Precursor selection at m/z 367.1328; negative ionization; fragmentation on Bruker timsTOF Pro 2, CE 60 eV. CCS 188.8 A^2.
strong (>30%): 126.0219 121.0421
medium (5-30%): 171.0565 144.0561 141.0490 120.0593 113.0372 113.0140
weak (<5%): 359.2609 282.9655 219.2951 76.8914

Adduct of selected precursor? [M-H]-. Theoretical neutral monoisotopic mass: 368.1406. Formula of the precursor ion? C17H23N2O5S-. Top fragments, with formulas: 144.0561 C10H8O-; 121.0421 C6H5N2O-; 113.0372 C4H5N2O2-. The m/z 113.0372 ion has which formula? C4H5N2O2-. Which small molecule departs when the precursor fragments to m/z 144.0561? C7H15N2O4S. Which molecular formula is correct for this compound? C17H24N2O5S. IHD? 7. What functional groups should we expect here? amide, methoxy, benzene ring. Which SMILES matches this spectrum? COc1ccc(C)cc1CC(=O)NC(C)C(=O)N1CCS(=O)(=O)CC1.
